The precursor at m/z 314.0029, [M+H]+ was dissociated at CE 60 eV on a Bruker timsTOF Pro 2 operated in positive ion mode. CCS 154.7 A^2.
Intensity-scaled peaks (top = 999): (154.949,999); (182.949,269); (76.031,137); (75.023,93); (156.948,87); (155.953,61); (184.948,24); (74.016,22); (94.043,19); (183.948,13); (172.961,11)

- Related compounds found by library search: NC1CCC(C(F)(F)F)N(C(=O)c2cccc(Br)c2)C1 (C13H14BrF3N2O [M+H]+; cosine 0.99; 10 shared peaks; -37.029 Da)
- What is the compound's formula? C12H12BrNO4
- Fragment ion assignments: 154.949 C6H4Br+, 76.031 C6H4+, 75.023 C6H3+
- What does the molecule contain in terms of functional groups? carboxylic acid, amide, benzene ring, morpholine, aryl bromide
- Structural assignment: O=C(O)C1COCCN1C(=O)c1ccccc1Br
